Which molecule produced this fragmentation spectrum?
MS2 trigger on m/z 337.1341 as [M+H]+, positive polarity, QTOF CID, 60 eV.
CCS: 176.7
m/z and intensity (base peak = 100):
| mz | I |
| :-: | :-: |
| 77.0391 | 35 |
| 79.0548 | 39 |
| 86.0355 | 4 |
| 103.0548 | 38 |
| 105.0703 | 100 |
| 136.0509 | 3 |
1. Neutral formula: C15H20N4O3S
2. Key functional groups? sulfonamide, benzene ring, piperidine
3. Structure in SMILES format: CCc1ccccc1S(=O)(=O)N1CCCCC1c1nc(=O)[nH][nH]1
4. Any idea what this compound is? 5-[1-(2-ethylbenzenesulfonyl)piperidin-2-yl]-2,3-dihydro-1H-1,2,4-triazol-3-one
